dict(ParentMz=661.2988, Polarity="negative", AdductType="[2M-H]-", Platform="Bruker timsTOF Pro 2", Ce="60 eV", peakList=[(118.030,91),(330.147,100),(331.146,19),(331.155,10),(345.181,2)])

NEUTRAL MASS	331.1532
FORMULA	C17H21N3O4
RDBE	9
SMILES	Oc1cccc(-c2nnc(CNC3CCOC34CCOCC4)o2)c1
